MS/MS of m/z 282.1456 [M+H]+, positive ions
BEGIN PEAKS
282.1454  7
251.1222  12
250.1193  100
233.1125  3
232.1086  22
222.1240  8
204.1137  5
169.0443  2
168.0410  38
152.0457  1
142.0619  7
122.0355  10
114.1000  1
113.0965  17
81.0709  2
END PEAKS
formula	C13H19N3O4
fragments	250.1193 C12H16N3O3+, 232.1086 C12H14N3O2+, 222.1240 C11H16N3O2+, 204.1137 C11H14N3O+, 168.0410 C6H6N3O3+, 142.0619 C5H8N3O2+, 122.0355 C5H4N3O+, 113.0965 C7H13O+
groups	carboxylic acid; amide; methoxy; pyrazole
smiles	COC1(C(=O)Nc2ccn(CC(=O)O)n2)CCCCC1
instrument	Bruker timsTOF Pro 2
collision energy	20 eV
ccs	169.2
